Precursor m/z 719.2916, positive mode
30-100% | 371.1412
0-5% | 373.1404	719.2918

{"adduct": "[2M+Na]+", "formula": "C18H24N2O3S", "instrument": "Bruker timsTOF Pro 2", "collision_energy": "20 eV", "ccs": "262.0"}
